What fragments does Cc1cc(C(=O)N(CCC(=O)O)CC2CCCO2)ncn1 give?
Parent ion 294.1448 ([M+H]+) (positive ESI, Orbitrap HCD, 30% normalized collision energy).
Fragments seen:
+++ (above 30% of base peak) | 67.054 [C5H7+] 85.065 [C5H9O+] 222.124 [C11H16N3O2+] 294.146 [C14H20N3O4+]
++ (5-30%) | 55.018 [C3H3O+] 96.081 [C6H10N+] 138.066 [C6H8N3O+] 150.066 [C7H8N3O+] 156.102 [C8H14NO2+] 192.077 [C9H10N3O2+] 204.114 [C11H14N3O+] 234.124 [C12H16N3O2+]
